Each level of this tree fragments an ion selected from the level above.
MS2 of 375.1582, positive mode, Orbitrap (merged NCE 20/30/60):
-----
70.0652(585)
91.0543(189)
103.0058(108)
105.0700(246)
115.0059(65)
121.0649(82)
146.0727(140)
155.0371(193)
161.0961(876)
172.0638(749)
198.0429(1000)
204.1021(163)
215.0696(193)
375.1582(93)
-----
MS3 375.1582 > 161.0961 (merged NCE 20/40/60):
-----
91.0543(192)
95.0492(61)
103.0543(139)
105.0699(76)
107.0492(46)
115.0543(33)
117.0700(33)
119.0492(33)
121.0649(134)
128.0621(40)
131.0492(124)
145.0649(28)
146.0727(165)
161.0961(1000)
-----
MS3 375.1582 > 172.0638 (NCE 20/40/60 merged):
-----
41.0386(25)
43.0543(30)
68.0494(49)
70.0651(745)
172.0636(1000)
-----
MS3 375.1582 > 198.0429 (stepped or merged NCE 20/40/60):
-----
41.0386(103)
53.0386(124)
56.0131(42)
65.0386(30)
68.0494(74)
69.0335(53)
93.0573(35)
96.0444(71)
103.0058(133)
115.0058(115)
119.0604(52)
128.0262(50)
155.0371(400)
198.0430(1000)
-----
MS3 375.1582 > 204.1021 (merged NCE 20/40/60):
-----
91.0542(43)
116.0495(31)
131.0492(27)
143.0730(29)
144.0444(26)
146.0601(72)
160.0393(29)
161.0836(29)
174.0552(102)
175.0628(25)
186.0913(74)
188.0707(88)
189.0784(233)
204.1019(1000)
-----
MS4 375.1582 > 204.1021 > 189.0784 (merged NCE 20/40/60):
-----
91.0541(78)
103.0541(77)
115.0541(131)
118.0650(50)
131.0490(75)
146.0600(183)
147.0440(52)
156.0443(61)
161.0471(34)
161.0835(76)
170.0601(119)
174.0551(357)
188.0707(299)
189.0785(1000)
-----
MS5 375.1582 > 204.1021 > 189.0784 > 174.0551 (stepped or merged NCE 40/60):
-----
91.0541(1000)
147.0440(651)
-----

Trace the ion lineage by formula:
C19H24ClN4O2+ -(C8H11ClN4O)-> C11H13O+
C19H24ClN4O2+ -(C12H13NO2)-> C7H11ClN3+
C19H24ClN4O2+ -(C11H15NO)-> C8H9ClN3O+
C19H24ClN4O2+ -(C7H10ClN3)-> C12H14NO2+ -(CH3)-> C11H11NO2+ -(CH3)-> C10H8NO2+
Question: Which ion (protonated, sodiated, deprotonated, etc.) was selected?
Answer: [M+H]+
Question: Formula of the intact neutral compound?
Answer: C19H23ClN4O2
Question: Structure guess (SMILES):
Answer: COc1ccccc1C1(CNC(=O)N2CCC(n3cc(Cl)cn3)C2)CC1
